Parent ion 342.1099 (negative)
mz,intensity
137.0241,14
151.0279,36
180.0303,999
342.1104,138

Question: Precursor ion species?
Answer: [M-H]-
Question: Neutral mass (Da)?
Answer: 343.1168
Question: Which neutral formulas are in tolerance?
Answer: C17H17N3O5 (+1.0 ppm), C13H21F3NO4P (+3.3 ppm), C15H22NO6P (-3.8 ppm), C10H14FN9O4 (+5.5 ppm), C13H27ClNO3PS (+9.9 ppm); 70 CHNOPSFCl formulas within 10 ppm
Question: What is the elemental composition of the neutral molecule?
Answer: C17H17N3O5
Question: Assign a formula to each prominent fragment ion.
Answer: 180.0303 C8H6NO4-, 151.0279 C7H5NO3-
Question: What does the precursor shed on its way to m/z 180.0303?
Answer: C9H10N2O
Question: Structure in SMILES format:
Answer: Cc1cccc(NC(=O)CCNC(=O)c2cc3c(cc2O)OCO3)n1
Question: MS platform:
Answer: Bruker timsTOF Pro 2
Question: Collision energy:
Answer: 20 eV
Question: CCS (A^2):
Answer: 183.7
